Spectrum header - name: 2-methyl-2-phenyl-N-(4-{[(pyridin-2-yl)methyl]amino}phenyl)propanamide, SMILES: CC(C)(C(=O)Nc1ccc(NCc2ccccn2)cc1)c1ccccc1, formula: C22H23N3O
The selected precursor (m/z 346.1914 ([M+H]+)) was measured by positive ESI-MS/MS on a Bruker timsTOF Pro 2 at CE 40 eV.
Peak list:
91.055[199] [C7H7+] 105.070[527] [C8H9+] 106.053[22] [C6H6N2+] 107.061[214] [C6H7N2+] 108.068[339] [C6H8N2+] 119.086[999] [C9H11+] 134.048[238] [C7H6N2O+] 136.062[21] [C7H8N2O+] 183.092[23] [C12H11N2+] 254.141[155] [C16H18N2O+]
CCS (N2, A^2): 197.4
